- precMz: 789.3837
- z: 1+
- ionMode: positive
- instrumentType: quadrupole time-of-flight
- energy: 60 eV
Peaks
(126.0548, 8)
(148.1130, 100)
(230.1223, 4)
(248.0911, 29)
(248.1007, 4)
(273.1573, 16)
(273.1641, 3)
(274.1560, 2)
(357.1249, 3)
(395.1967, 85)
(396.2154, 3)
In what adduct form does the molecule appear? [2M+H]+
What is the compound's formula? C23H26N2O4
Which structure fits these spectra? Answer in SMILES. Cc1cc(C)c(N2CC(C(=O)N3CCOc4cc(O)ccc4C3)CC2=O)c(C)c1
